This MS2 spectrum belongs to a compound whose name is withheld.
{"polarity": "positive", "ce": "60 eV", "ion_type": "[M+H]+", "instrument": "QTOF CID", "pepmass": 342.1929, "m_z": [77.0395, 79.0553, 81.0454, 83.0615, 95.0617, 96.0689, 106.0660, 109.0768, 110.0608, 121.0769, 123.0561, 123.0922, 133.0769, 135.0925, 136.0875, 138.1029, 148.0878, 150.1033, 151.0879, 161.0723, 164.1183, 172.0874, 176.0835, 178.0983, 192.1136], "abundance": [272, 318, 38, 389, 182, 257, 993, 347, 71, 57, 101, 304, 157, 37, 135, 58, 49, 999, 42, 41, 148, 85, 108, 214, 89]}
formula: C18H23N5O2
smiles: CN1C(=O)CCC(NC(=O)c2[nH]ccc2C2CC2)C1c1nccn1C
